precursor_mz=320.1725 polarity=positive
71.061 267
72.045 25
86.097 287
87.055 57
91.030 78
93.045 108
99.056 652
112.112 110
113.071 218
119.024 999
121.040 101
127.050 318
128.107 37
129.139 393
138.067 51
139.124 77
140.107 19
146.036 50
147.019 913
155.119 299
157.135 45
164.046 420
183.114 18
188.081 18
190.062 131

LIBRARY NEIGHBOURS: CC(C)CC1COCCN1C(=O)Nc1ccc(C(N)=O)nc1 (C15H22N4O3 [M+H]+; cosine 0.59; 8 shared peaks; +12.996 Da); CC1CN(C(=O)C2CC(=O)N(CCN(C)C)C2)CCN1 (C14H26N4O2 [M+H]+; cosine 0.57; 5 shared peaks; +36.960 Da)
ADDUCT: [M+H]+
NEUTRAL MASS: 319.1644
CANDIDATE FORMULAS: C15H21N5O3 (+2.5 ppm), C13H23F2N5S (+3.1 ppm), C15H29NO2S2 (+3.9 ppm), C15H21F4N3 (-6.1 ppm); 20 CHNOPSFCl formulas within 10 ppm
FORMULA: C15H21N5O3
FRAGMENTS: 147.019 C7H3N2O2+; 119.024 C6H3N2O+; 99.056 C4H7N2O+
DIAGNOSTIC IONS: 86.097 = leucine/isoleucine immonium
SMILES: CC(C)CC1C(=O)NCCN1C(=O)Nc1cccc(C(N)=O)n1
INSTRUMENT: Bruker timsTOF Pro 2
COLLISION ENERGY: 40 eV
CCS: 179.9
